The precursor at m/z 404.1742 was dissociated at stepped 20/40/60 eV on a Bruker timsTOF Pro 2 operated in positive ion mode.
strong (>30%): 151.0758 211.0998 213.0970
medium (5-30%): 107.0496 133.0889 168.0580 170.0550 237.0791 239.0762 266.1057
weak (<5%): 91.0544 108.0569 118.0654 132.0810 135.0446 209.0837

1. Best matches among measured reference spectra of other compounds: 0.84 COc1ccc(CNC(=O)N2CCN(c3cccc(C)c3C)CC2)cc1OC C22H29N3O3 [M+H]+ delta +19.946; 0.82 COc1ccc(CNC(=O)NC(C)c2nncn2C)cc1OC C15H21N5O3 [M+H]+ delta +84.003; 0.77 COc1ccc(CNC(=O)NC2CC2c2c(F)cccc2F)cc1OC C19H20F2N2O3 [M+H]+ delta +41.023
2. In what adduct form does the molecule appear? [M+H]+
3. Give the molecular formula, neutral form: C21H26ClN3O3
4. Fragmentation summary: 237.0791 C12H14ClN2O+; 211.0998 C11H16ClN2+; 168.0580 C9H11ClN+; 151.0758 C9H11O2+; 133.0889 C9H11N+
5. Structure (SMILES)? COc1ccc(CNC(=O)N2CCN(c3cc(Cl)ccc3C)CC2)cc1OC
